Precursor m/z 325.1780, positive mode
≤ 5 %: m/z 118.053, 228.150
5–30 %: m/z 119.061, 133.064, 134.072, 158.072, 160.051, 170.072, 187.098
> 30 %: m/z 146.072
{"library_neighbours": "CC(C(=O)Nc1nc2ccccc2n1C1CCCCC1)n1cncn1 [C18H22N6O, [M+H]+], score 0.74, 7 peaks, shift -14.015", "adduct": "[M+H]+", "candidate_formulas": "C16H33ClS2 (-1.5 ppm), C9H22ClFN10 (+1.8 ppm), C17H20N6O (+2.7 ppm), C19H29ClS (+8.9 ppm); 35 CHNOPSFCl formulas within 10 ppm", "formula": "C17H20N6O", "fragments": "228.150 C14H18N3+; 170.072 C10H8N3+; 160.051 C8H6N3O+; 158.072 C9H8N3+; 146.072 C8H8N3+; 134.072 C7H8N3+; 119.061 C7H7N2+; 118.053 C7H6N2+", "smiles": "n1c(NC(=O)Cn2ccnn2)n(C2CCCCC2)c2ccccc12", "instrument": "Bruker timsTOF Pro 2", "collision_energy": "40 eV", "ccs": "175.4"}
